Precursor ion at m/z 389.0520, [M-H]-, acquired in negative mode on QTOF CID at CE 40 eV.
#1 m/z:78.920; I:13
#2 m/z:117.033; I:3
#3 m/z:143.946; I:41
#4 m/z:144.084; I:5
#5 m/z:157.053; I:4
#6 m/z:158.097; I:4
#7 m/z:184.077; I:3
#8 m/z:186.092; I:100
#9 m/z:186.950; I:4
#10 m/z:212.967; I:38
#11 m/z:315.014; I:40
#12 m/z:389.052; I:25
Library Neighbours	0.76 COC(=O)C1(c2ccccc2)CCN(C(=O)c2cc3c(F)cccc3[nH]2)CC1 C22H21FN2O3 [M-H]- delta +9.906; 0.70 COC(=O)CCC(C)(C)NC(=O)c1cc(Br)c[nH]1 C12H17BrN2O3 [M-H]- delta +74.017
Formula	C18H19BrN2O3
Rdbe	10
Smiles	COC(=O)C1(c2ccccc2)CCN(C(=O)c2cc(Br)c[nH]2)CC1
Name	methyl 1-(4-bromo-1H-pyrrole-2-carbonyl)-4-phenylpiperidine-4-carboxylate
